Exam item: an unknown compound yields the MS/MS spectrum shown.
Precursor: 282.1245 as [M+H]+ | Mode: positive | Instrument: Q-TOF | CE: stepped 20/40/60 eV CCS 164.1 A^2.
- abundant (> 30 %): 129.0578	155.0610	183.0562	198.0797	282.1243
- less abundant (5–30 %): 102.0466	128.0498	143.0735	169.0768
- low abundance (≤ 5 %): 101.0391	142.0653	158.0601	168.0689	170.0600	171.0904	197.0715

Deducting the [M+H]+ adduct from the precursor gives 282.1245 - 1.0073 = 281.1172 Da.
10 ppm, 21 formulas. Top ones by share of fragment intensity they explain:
C16H15N3O2 +2.8 ppm, 99%
C8H19N5O4S +5.2 ppm, 77%
C11H16ClN7 +5.9 ppm, 77%
C9H12FN9O +8.3 ppm, 99%
Result: C16H15N3O2 (+2.8 ppm, RDBE 11). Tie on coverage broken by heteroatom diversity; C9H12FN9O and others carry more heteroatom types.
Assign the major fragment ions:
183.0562 C11H7N2O+, loss of C5H9NO
169.0768 C11H9N2+, loss of C5H7NO2
158.0601 C10H8NO+, loss of C6H8N2O
155.0610 C10H7N2+, loss of C6H9NO2
129.0578 C9H7N+, loss of C7H9N2O2
128.0498 C9H6N+, loss of C7H10N2O2
Here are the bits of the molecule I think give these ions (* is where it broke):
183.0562 *N(C)C(=O)c1cccc2ncccc12
158.0601 *C(=O)c1cccc2ncccc12
129.0578 *c1cccc2ncccc12
128.0498 *c1cccc2ncccc12
It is N-(3,5-dimethyl-1,2-oxazol-4-yl)-N-methylquinoline-5-carboxamide, C16H15N3O2; SMILES string Cc1noc(C)c1N(C)C(=O)c1cccc2ncccc12.
Alternative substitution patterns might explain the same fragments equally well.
